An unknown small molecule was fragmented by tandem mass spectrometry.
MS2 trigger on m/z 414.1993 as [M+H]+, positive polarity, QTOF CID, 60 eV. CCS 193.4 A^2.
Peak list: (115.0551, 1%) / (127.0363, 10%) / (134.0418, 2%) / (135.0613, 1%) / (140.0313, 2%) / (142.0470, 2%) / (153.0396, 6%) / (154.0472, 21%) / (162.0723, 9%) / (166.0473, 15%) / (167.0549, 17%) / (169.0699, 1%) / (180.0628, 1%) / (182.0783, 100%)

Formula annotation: C23H25F2N3O2. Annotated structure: O=C(Nc1ccccc1)C1CCN(C(=O)CN2CCCc3cc(F)cc(F)c32)CC1.
